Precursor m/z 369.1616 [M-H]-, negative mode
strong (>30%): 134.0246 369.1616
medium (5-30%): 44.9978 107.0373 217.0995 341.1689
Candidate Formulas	C18H27ClF4O (+0.6 ppm), C21H23FN2O3 (-1.1 ppm), C22H27O3P (-2.4 ppm), C16H23F5N2O2 (+2.5 ppm), C11H24ClF5N6 (+4.8 ppm); 37 CHNOPSFCl formulas within 5 ppm
Formula	C21H23FN2O3
Fragments	134.0246 C7H4NO2-, 107.0373 C6H5NO-, 44.9978 CHO2-
Groups	amide, tertiary amine, benzene ring, piperidine, aryl fluoride
Smiles	CC(c1ccccc1F)N1CCC(C(=O)Nc2ccc3c(c2)OCO3)CC1
Instrument	Orbitrap ID-X
Collision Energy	stepped or merged NCE 20/45/60
